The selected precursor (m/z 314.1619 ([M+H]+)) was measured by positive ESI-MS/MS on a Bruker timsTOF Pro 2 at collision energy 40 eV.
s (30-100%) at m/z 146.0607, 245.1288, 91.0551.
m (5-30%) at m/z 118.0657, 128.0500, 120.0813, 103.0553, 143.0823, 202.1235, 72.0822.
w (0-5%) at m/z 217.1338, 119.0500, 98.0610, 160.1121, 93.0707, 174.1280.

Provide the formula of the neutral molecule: C16H19N5O2. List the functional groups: imide; urea; benzene ring. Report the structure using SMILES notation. c1cc(Cn2cncn2)ccc1CN1C(=O)NC(C(C)C)C1=O.
